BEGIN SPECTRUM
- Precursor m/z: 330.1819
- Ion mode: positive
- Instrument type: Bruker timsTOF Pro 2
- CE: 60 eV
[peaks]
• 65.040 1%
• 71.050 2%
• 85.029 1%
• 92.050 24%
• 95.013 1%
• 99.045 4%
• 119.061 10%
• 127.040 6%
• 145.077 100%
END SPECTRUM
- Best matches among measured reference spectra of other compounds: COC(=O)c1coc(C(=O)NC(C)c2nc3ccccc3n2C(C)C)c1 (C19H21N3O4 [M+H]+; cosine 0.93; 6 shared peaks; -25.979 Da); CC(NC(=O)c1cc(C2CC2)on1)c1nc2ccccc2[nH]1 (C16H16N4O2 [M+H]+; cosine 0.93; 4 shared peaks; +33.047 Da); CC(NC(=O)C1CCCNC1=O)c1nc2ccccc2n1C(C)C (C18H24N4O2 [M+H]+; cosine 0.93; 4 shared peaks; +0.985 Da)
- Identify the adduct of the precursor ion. [M+H]+
- What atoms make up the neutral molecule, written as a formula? C18H23N3O3
- Give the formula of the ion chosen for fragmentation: C18H24N3O3+
- Does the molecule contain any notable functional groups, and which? ester; amide; methoxy; benzene ring; imidazole
- Substance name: methyl 2-({1-[1-(propan-2-yl)-1H-1,3-benzodiazol-2-yl]ethyl}carbamoyl)cyclopropane-1-carboxylate
- Identify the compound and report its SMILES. O=C(NC(C)c1nc2ccccc2n1C(C)C)C1CC1C(=O)OC
